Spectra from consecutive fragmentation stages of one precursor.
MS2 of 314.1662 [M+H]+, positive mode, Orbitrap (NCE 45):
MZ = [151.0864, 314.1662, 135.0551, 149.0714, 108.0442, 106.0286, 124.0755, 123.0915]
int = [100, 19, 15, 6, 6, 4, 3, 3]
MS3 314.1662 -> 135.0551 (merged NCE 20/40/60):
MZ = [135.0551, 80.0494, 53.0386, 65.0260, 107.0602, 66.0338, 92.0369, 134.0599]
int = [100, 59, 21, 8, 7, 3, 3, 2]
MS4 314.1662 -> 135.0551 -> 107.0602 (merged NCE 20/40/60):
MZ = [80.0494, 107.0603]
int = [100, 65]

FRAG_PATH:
C18H21FN3O+ -(C11H14FN)-> C7H7N2O+ -(CO)-> C6H7N2+
1. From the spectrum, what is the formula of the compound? C18H20FN3O
2. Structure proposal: CN(C)c1ccc(C(=O)N2CCC(c3ccccc3F)C2)cn1
